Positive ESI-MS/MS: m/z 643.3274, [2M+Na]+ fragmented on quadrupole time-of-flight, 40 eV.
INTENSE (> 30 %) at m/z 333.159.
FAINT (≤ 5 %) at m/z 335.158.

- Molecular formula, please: C16H23FN2O3
- Determine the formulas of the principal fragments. 333.159 C16H23FN2NaO3+
- Rings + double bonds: 6
